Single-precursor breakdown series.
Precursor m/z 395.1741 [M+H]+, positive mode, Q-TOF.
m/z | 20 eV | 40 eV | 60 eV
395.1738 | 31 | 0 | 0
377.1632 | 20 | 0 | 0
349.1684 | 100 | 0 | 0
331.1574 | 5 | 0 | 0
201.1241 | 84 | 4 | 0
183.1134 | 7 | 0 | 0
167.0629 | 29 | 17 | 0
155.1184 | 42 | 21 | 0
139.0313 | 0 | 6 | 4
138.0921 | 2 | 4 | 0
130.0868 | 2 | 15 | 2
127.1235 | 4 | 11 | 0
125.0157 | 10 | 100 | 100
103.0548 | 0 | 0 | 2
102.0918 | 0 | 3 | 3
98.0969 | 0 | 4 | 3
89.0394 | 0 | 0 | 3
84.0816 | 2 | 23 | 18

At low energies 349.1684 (C19H26ClN2O2+) dominates the spectrum; 125.0157 (C7H6Cl+) does so at high energies.
{"fragments": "377.1632 C20H26ClN2O3+; 349.1684 C19H26ClN2O2+; 201.1241 C9H17N2O3+; 167.0629 C10H12Cl+; 155.1184 C8H15N2O+; 130.0868 C6H12NO2+; 127.1235 C7H15N2+; 125.0157 C7H6Cl+", "formula": "C20H27ClN2O4", "smiles": "CC(C)C(C(=O)NC1CCN(C(C(=O)O)C(C)C)C1=O)c1cccc(Cl)c1"}
